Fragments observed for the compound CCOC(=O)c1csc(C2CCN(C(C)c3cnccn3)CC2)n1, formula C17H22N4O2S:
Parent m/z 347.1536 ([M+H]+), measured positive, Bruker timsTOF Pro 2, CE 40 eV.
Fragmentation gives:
107.0607 40
110.0969 19
167.0641 14
195.0589 58
196.0497 16
221.0745 24
239.0850 24
267.1165 100
Collision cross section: 179.7
